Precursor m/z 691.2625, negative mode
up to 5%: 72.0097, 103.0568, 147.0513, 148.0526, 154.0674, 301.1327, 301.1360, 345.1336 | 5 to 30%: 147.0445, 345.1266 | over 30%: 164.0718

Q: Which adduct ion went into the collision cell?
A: [2M-H]-
Q: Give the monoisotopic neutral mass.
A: 346.1351
Q: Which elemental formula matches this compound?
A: C18H22N2O3S
Q: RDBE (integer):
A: 9
Q: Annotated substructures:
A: carboxylic acid, amide, benzene ring, thiazole
Q: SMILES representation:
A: CC(C)(C)c1nc(CC(=O)NC(Cc2ccccc2)C(=O)O)cs1
Q: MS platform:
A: Bruker timsTOF Pro 2
Q: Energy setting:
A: 60 eV
Q: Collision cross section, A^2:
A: 257.7
